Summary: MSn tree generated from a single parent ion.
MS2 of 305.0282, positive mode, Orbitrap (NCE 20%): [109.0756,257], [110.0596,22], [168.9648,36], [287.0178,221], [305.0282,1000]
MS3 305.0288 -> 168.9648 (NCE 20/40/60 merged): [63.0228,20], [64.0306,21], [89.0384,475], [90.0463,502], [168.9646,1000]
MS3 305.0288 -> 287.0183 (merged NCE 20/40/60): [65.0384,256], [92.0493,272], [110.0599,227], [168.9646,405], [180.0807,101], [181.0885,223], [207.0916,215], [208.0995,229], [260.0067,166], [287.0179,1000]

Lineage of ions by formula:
C14H14BrN2O+ -(C7H8N2O)-> C7H6Br+
C14H14BrN2O+ -(H2O)-> C14H12BrN2+
1. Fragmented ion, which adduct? [M+H]+
2. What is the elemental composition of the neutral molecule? C14H13BrN2O
3. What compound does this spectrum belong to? 2-(4-bromophenyl)-N-(6-methylpyridin-2-yl)acetamide
4. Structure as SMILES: c1cc(CC(=O)Nc2cccc(C)n2)ccc1Br
